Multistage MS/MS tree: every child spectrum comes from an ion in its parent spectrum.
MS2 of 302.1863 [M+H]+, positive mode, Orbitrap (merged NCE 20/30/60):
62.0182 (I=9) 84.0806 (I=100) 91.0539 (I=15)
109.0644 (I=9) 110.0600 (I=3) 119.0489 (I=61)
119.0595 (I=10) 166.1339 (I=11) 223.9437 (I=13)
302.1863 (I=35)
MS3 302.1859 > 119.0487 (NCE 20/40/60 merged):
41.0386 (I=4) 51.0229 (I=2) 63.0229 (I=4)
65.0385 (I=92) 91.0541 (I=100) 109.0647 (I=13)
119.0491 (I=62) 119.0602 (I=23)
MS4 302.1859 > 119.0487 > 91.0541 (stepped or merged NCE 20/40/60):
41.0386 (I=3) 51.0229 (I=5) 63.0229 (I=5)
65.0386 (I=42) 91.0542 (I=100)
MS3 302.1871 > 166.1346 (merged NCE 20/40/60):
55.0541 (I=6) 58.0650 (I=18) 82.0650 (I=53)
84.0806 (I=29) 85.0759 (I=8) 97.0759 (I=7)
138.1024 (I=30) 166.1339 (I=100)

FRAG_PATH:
C17H24N3O2+ -(C9H17N3O)-> C8H7O+ -(CO)-> C7H7+
C17H24N3O2+ -(C8H8O2)-> C9H16N3+
{"formula": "C17H23N3O2", "class": "Benzene and substituted derivatives / Toluenes", "smiles": "Cc1ccc(C(=O)N2CCN(C(=O)CN3CCCC3)C2)cc1"}
